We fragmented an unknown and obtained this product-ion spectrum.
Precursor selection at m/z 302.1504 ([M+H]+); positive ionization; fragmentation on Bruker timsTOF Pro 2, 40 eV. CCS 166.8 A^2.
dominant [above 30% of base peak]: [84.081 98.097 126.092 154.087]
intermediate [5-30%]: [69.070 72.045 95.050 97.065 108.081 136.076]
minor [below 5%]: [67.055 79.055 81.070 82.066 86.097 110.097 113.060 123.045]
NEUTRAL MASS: 301.1426
PRECURSOR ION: C16H20N3O3+
FORMULA: C16H19N3O3
RDBE: 9
GROUPS: lactam; methoxy; benzene ring
SMILES: COc1ccccc1-c1noc(C2CCCCN(C)C2=O)n1
